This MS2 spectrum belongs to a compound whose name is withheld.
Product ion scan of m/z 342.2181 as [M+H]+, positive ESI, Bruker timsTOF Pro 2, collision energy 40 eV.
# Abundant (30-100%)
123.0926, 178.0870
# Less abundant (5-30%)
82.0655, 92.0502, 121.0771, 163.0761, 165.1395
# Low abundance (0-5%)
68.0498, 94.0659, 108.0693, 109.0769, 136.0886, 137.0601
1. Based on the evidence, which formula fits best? C20H27N3O2
2. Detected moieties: secondary amine; aniline nitrogen; benzene ring; pyridine
3. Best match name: 5-({[1-(2,3-dihydro-1,4-benzodioxin-6-yl)ethyl]amino}methyl)-N-methyl-N-(propan-2-yl)pyridin-2-amine
4. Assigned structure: CC(NCc1ccc(N(C)C(C)C)nc1)c1ccc2c(c1)OCCO2
